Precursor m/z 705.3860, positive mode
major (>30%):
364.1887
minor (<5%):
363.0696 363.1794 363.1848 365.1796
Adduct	[2M+Na]+
Formula	C21H27NO3
Precursor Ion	C42H54N2NaO6+
Fragments	364.1887 C21H27NNaO3+
Rdbe	9
Instrument	Bruker timsTOF Pro 2
Collision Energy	40 eV
Ccs	265.2
